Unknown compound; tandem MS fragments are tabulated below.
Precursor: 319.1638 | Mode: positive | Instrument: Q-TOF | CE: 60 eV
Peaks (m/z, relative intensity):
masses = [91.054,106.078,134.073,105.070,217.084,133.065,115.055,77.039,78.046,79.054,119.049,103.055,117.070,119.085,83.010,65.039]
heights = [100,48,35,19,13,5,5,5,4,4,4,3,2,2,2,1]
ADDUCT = [M+H]+
FORMULA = C15H21F3N2O2
SMILES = C(F)(F)(F)COc1c(C)cc(CN(C)C(C)C(N)=O)cc1C
